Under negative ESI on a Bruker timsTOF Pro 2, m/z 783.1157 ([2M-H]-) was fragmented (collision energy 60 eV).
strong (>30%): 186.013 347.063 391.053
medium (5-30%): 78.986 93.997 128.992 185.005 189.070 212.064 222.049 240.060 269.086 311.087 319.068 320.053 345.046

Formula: C15H18ClFN2O5S
Smiles: CS(=O)(=O)N1CCC(N(CC(=O)O)C(=O)c2ccc(F)c(Cl)c2)CC1
Name: 2-[1-(3-chloro-4-fluorophenyl)-N-(1-methanesulfonylpiperidin-4-yl)formamido]acetic acid
